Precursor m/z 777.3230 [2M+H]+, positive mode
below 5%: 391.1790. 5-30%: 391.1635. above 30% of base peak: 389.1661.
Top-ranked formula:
C19H24N4O3S
Which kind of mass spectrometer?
Bruker timsTOF Pro 2
Energy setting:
60 eV
Collision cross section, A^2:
261.9
